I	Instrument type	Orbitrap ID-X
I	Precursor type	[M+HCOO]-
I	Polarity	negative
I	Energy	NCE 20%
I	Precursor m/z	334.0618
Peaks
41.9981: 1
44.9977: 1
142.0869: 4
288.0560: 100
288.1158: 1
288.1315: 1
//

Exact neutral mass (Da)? 289.0636. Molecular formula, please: C13H17Cl2NO2. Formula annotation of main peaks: 288.0560 C13H16Cl2NO2-; 142.0869 C7H12NO2-. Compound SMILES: CC(C)CC(CO)NC(=O)c1cc(Cl)cc(Cl)c1.
